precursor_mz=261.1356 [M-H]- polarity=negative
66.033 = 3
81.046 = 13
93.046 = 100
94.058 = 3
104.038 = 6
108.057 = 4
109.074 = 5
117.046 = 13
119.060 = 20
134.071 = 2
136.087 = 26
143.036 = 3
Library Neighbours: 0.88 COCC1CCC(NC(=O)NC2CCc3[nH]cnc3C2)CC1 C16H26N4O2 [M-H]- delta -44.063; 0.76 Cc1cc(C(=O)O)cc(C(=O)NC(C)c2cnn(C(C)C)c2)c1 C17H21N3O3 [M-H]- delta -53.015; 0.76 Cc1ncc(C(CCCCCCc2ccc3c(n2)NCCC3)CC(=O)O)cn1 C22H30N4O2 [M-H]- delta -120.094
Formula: C13H18N4O2
Smiles: O=C(NC1CCc2[nH]cnc2C1)NC1C2COCC21
Instrument: Bruker timsTOF Pro 2
Collision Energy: 60 eV
Ccs: 158.4
